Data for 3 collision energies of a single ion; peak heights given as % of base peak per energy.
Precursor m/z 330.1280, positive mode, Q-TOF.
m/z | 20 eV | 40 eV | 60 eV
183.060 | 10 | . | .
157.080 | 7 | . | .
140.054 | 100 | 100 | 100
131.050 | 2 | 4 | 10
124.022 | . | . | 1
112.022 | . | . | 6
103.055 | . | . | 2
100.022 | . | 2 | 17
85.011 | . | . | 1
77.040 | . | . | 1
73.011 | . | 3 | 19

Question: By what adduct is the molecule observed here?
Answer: [M+H]+
Question: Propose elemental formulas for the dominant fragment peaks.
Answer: 140.054 C7H10NS+, 100.022 C4H6NS+
Question: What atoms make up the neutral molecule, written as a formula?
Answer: C17H19N3O2S
Question: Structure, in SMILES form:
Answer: Cc1cnc(C(C)(C)NC(=O)NCc2cc3ccccc3o2)s1
